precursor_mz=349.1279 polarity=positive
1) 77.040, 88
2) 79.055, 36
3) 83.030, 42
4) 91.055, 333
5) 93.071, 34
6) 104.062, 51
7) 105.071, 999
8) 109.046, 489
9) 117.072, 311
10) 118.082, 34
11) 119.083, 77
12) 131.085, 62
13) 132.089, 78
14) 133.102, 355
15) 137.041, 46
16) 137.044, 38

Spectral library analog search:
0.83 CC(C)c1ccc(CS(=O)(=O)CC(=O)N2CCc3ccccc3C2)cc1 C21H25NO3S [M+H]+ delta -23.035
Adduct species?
[M+H]+
Mass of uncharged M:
348.1195
Molecular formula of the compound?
C19H21FO3S
What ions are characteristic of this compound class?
109.046 = fluorobenzyl
What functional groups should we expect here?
benzene ring; aryl fluoride
Enter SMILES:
c1(CS(=O)Cc2cc(F)cc3c2OCOC3)ccc(C(C)C)cc1
Which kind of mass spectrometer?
Bruker timsTOF Pro 2
Which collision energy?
60 eV
CCS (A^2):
180.5
